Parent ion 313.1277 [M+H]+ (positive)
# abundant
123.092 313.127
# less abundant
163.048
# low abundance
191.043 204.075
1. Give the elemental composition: C14H15F3N4O
2. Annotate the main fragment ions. 204.075 C8H9F3N3+, 163.048 C6H6F3N2+, 123.092 C7H11N2+
3. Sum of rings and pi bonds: 8
4. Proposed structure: Cc1cccc(N(C)C(=O)Cc2ccn(CC(F)(F)F)n2)n1
5. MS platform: Bruker timsTOF Pro 2
6. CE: 20 eV
7. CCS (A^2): 164.4
